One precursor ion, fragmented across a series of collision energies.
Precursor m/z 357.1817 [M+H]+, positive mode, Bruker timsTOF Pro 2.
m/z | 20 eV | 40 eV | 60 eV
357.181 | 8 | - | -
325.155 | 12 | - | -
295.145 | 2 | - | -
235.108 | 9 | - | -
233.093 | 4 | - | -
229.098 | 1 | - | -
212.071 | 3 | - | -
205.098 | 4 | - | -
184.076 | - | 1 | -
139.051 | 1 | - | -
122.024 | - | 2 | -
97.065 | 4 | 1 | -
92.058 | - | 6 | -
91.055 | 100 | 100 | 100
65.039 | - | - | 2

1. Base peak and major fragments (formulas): 325.155 C19H21N2O3+; 91.055 C7H7+
2. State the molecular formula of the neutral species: C20H24N2O4
3. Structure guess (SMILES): COC1(CNC(=O)c2ccnc(OCc3ccccc3)c2)CCOCC1
4. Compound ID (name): 2-(benzyloxy)-N-[(4-methoxyoxan-4-yl)methyl]pyridine-4-carboxamide
